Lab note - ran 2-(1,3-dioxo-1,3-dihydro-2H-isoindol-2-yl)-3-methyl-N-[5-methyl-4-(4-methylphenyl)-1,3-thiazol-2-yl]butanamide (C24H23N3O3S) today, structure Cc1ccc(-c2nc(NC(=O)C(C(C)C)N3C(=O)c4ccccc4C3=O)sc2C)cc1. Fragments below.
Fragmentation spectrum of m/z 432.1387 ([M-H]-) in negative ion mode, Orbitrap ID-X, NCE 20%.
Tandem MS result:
146.0235 32
203.0632 10
432.1363 100
